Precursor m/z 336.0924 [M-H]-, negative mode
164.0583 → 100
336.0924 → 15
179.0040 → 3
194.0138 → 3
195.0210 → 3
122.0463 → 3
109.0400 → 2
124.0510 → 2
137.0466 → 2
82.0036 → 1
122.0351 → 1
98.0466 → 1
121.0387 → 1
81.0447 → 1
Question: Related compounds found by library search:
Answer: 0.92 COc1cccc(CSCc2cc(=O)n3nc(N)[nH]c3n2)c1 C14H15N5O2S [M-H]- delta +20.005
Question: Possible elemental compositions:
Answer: C17H15N5OS (-0.2 ppm), C8H21ClFN5O4S (+3.0 ppm), C10H19ClF3N3O4 (-5.8 ppm), C9H20FNO11 (-7.0 ppm), C17H20FNOS2 (+7.8 ppm); 71 CHNOPSFCl formulas within 10 ppm
Question: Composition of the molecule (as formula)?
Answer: C17H15N5OS
Question: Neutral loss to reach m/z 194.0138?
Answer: C11H10
Question: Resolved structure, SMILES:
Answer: Nc1nn2c(=O)cc(CSCc3cccc4ccccc34)nc2[nH]1
Question: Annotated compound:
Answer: 2-amino-5-({[(naphthalen-1-yl)methyl]sulfanyl}methyl)-3H,7H-[1,2,4]triazolo[1,5-a]pyrimidin-7-one
Question: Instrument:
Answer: Bruker timsTOF Pro 2
Question: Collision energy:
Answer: stepped 20/40/60 eV
Question: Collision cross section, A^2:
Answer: 192.4
